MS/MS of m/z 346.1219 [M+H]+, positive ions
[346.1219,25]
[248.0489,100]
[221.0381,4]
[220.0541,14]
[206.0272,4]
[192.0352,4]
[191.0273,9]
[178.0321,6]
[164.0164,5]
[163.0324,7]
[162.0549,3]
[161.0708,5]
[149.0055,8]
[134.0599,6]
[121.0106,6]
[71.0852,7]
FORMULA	C17H19N3O3S
FRAGMENTS	248.0489 C11H10N3O2S+; 220.0541 C10H10N3OS+; 191.0273 C9H7N2OS+; 178.0321 C9H8NOS+; 164.0164 C8H6NOS+; 163.0324 C8H7N2S+; 134.0599 C8H8NO+; 71.0852 C5H11+
SMILES	CCC(CC)C(=O)Nc1nc(-c2ccc3c(c2)NC(=O)CO3)cs1
INSTRUMENT	Orbitrap ID-X, MSn scans merged into one pseudo-MS2
COLLISION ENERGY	NCE 20/30/40/60 merged
